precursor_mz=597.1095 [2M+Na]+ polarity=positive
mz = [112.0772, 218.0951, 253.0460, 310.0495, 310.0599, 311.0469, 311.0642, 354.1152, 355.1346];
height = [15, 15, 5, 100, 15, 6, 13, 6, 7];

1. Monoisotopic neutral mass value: 287.0616
2. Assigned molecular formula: C15H13NO3S
3. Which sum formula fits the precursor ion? C30H26N2NaO6S2+
4. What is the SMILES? O=C(O)CNC(=O)c1cc2c(s1)-c1ccccc1CC2
5. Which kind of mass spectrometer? Bruker timsTOF Pro 2
6. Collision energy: stepped 20/40/60 eV
